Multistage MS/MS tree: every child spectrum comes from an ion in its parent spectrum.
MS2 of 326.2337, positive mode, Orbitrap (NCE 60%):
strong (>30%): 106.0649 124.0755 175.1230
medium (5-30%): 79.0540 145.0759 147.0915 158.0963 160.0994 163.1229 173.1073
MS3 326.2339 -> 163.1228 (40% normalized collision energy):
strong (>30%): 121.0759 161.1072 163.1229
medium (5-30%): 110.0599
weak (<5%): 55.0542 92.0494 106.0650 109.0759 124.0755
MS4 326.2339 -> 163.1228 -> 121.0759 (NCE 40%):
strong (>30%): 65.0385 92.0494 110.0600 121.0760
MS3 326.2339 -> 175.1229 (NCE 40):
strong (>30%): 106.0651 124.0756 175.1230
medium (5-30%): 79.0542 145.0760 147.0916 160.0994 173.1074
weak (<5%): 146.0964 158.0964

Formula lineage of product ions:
C19H28N5+ -(C9H13N3)-> C10H15N2+ -(C3H6)-> C7H9N2+
C19H28N5+ -(C8H13N3)-> C11H15N2+
Ion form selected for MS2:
[M+H]+
Formula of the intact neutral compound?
C19H27N5
Tentative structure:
Cc1ccc(CNc2nccc(C(C)(C)C)n2)c(N2CCCC2)n1
